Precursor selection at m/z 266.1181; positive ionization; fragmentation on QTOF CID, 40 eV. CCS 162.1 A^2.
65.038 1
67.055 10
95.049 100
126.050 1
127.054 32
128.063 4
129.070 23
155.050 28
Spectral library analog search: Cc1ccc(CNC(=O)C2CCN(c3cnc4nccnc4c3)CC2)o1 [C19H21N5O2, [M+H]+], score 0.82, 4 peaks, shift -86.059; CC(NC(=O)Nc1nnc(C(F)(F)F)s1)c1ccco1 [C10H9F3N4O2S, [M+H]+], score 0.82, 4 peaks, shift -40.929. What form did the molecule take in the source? [M+H]+. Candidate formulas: C17H15NO2 (+2.1 ppm), C14H16FNO3 (-2.3 ppm), C7H16FN7OS (-4.8 ppm), C12H15F4NO (+7.0 ppm); 17 CHNOPSFCl formulas within 10 ppm. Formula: C17H15NO2. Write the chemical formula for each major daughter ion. 155.050 C11H7O+, 129.070 C10H9+, 128.063 C10H8+, 127.054 C10H7+, 95.049 C6H7O+, 67.055 C5H7+. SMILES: CC(NC(=O)c1ccc2ccccc2c1)c1ccco1.
